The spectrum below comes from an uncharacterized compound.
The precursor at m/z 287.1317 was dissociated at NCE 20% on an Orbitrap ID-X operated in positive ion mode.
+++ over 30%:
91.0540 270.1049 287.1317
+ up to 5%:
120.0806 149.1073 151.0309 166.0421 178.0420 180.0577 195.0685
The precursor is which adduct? [M+H]+
Q: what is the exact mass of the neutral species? 286.1237
Fragment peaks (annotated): 270.1049 C17H17ClN+; 149.1073 C9H13N2+; 91.0540 C7H7+
Precursor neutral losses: H3N (ammonia) to 270.1049
Empirical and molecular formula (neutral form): C17H19ClN2
Sum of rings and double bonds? 9
Substructures: primary amine, tertiary amine, benzene ring, pyrrolidine, aryl chloride
Report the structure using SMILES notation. NC1CN(Cc2ccccc2)CC1c1ccc(Cl)cc1
